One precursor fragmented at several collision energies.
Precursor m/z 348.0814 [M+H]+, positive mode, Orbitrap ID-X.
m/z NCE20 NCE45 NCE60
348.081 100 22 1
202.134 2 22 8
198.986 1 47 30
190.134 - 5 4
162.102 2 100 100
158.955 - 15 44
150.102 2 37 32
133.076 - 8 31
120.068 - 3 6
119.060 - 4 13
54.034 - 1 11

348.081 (C15H19BrN5+) dominates at low energy and 162.102 (C9H12N3+) at high energy.
Fragments: 202.134 C12H16N3+, 198.986 C7H8BrN2+, 162.102 C9H12N3+, 158.955 C4H4BrN2+, 150.102 C8H12N3+, 133.076 C8H9N2+, 119.060 C7H7N2+, 54.034 C3H4N+
Formula: C15H18BrN5
Smiles: Cc1cc(N2CC(Cn3cc(Br)cn3)C2)nc(C2CC2)n1
Name: 4-{3-[(4-bromo-1H-pyrazol-1-yl)methyl]azetidin-1-yl}-2-cyclopropyl-6-methylpyrimidine
